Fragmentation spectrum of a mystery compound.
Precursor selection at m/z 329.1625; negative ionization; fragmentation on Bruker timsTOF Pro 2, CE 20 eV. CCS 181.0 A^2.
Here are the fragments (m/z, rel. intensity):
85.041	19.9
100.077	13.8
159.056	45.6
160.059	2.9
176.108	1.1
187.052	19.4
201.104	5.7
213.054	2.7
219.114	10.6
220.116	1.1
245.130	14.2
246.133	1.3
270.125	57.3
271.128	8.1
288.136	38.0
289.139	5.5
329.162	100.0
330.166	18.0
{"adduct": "[M-H]-", "precursor_ion": "C17H21N4O3-", "formula": "C17H22N4O3", "groups": "amide; benzene ring", "smiles": "Cc1noc(C(C)NC(=O)c2ccccc2NC(=O)C(C)(C)C)n1"}
